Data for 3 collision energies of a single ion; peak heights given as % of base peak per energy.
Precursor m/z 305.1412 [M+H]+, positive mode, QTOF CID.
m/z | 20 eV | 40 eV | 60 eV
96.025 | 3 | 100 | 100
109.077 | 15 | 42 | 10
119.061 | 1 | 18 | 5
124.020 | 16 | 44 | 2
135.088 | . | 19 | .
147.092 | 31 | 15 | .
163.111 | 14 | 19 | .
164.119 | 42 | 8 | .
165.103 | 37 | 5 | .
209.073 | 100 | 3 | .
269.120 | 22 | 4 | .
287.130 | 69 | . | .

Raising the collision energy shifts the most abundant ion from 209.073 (C10H10FN2O2+) to 96.025 (C5H3FN+).
1. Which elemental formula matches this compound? C15H17FN4O2
2. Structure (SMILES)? CCn1cc(C2OCCC2NC(=O)c2ccc(F)cn2)cn1
3. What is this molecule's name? N-[(2R,3S)-2-(1-ethyl-1H-pyrazol-4-yl)oxolan-3-yl]-5-fluoropyridine-2-carboxamide
